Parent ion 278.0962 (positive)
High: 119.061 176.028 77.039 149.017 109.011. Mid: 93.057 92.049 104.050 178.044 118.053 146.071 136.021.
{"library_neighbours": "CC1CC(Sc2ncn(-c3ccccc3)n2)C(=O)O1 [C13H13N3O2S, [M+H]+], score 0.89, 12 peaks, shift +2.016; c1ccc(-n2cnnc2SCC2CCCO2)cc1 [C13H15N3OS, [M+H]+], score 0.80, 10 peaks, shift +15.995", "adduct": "[M+H]+", "candidate_formulas": "C13H15N3O2S (+1.5 ppm), C10H16FN3O3S (-2.6 ppm), C6H15F3N5O2P (-9.5 ppm), C13H12FN3O3 (+9.6 ppm); 30 CHNOPSFCl formulas within 10 ppm", "formula": "C13H15N3O2S", "fragments": "178.044 C8H8N3S+; 176.028 C8H6N3S+; 146.071 C8H8N3+; 77.039 C6H5+", "rdbe": "8", "smiles": "CCOC(=O)C(C)Sc1ncn(-c2ccccc2)n1", "name": "ethyl 2-[(1-phenyl-1H-1,2,4-triazol-3-yl)sulfanyl]propanoate", "instrument": "Bruker timsTOF Pro 2", "collision_energy": "60 eV", "ccs": "160.1"}
